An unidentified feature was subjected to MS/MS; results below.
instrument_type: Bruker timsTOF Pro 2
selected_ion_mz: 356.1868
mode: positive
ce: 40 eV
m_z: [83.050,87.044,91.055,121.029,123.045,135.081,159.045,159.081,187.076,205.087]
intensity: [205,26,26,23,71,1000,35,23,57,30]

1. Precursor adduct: [M+H]+
2. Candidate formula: C21H25NO4
3. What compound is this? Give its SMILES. Cc1cc(CNC(=O)c2ccccc2OCC2CCCO2)cc(C)c1O
